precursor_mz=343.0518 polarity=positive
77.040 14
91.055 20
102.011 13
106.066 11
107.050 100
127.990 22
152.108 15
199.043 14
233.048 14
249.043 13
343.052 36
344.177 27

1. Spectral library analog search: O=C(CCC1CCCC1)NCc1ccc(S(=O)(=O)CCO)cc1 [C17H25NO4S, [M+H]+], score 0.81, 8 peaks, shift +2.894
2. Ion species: [M+H]+
3. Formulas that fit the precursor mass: C14H15ClN2O4S (+1.2 ppm), C13H15N2O5PS (+1.7 ppm), C10H13F6O4P (-3.0 ppm), C16H16Cl2O4 (+5.7 ppm), C14H15ClF4OS (-6.7 ppm); 127 CHNOPSFCl formulas within 10 ppm
4. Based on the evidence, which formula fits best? C14H15ClN2O4S
5. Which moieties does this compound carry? amide; sulfone; alcohol; benzene ring; aryl chloride
6. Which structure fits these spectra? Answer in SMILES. O=C(NCc1ccc(S(=O)(=O)CCO)cc1)c1cc(Cl)c[nH]1
7. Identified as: 4-chloro-N-{[4-(2-hydroxyethanesulfonyl)phenyl]methyl}-1H-pyrrole-2-carboxamide
8. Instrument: Bruker timsTOF Pro 2
9. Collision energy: stepped 20/40/60 eV
10. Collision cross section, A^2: 185.5
